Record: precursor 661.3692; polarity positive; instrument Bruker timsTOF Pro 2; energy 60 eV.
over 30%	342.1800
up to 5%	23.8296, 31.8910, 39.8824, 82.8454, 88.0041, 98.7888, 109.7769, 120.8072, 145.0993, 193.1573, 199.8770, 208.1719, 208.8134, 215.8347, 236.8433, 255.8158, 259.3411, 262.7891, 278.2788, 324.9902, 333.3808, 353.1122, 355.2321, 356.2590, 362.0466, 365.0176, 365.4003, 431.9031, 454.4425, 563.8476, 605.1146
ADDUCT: [2M+Na]+
FORMULA: C17H25N3O3
RDBE: 7
GROUPS: amide, tertiary amine, pyridine, morpholine
SMILES: Cc1cc(O)nc(C(=O)N(CC2CC2)CC2CN(C)CCO2)c1
